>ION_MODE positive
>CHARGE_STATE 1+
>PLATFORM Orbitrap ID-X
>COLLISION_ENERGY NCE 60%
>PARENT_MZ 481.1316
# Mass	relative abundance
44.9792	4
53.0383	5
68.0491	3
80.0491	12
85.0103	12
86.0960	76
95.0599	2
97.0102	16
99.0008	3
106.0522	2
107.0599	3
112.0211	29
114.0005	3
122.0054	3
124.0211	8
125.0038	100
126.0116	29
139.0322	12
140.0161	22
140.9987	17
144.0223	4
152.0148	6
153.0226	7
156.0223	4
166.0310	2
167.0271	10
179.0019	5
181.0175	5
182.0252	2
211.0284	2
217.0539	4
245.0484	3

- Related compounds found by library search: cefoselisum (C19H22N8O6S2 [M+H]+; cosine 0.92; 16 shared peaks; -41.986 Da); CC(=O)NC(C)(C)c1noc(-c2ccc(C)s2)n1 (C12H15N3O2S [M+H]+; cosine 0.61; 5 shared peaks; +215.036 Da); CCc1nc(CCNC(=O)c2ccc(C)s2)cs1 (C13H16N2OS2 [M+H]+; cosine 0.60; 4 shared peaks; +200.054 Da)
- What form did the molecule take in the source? [M]+
- Molecular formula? C19H25N6O5S2+
- Major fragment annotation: 126.0116 C4H4N3S+, 125.0038 C4H3N3S+, 86.0960 C5H12N+
- Annotated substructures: carboxylic acid, amide, lactam, quaternary ammonium, thioether, pyrrolidine, thiazole
- SMILES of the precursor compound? CON=C(C(=O)NC1C(=O)N2C(C(=O)O)=C(C[N+]3(C)CCCC3)CSC12)c1csc(N)n1
- Name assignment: cefepime
